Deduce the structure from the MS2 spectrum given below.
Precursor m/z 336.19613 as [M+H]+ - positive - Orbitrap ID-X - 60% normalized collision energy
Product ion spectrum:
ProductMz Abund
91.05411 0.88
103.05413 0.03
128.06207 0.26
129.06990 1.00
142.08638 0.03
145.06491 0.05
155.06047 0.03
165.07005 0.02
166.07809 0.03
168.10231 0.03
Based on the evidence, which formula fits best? C22H25NO2. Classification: Benzenoids > Benzene and substituted derivatives > Diphenylmethanes. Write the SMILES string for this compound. c1ccccc1C(=CCCN1CCCC(C(=O)O)C1)c1ccccc1.
